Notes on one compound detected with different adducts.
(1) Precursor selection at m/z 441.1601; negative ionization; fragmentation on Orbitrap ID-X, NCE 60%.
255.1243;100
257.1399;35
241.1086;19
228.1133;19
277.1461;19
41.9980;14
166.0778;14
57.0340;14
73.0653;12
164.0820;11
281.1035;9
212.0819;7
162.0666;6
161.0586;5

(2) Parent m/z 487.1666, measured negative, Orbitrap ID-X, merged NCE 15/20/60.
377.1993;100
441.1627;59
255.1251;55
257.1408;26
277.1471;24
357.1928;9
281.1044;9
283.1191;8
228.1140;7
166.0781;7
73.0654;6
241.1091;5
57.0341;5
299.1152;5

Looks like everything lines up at 442.1674 from 441.1601 as [M-H]-; 442.1684 from 487.1666 as [M+HCOO]- neutral.
Elemental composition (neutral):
C19H27FN4O5S
Dominant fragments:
from the [M+HCOO]- precursor, 441.1627 C19H26FN4O5S-, 377.1993 C19H26FN4O3-, 277.1471 C14H18FN4O-, 257.1408 C14H17N4O-, 255.1251 C14H15N4O-
Tentative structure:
CN1c2cc(F)c(NC(=O)C3CCCN(C(=O)OC(C)(C)C)C3)cc2N(C)S1(=O)=O
